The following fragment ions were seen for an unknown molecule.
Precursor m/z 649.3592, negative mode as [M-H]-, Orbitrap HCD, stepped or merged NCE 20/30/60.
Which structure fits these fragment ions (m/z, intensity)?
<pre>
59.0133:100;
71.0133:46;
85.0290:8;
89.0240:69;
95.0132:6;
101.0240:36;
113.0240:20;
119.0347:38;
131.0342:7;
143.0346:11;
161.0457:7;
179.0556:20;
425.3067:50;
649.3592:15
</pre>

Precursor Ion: C35H53O11-
Formula: C35H54O11
Name: Fallaxsaponin A
Smiles: CC1(C)CCC2(C(=O)O)CCC3=C(CCC4C3(C)CCC3C4(C)CC(O)C(OC4OC(CO)C(O)C(O)C4O)C3(C)C(=O)O)C2C1
